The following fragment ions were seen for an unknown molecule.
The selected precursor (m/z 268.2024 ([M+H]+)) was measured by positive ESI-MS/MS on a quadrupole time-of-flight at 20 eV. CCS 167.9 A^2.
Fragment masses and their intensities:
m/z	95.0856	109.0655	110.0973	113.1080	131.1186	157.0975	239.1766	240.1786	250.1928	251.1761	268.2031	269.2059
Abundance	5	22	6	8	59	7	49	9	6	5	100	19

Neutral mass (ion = [M+H]+): 268.2024 - 1.0073 = 267.1951 Da.
5 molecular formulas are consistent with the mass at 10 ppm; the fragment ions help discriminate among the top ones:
C14H25N3O2 +1.7 ppm, 85%
C11H26FN3O3 -2.6 ppm, 58%
C7H22FN9O +7.4 ppm, 69%
The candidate C14H25N3O2 wins on explained fragment intensity; error +1.7 ppm, RDBE 4.
Diagnostic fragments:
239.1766 C13H23N2O2+, loss of CH3N
157.0975 C7H13N2O2+, loss of C7H13N
131.1186 C6H15N2O+, loss of C8H11NO
113.1080 C6H13N2+, loss of C8H13NO2
109.0655 C7H9O+, loss of C7H17N3O
Fragment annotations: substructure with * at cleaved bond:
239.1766 *C(C(=O)N1CCN(CCO)CC1)C1(*)CCCC1
157.0975 *C(=O)N1CCN(CCO)CC1
131.1186 *N1CCN(CCO)CC1
113.1080 *CCN1CCN(*)CC1
Annotation: O=C(C1NCC12CCCC2)N1CCN(CCO)CC1, C14H25N3O2
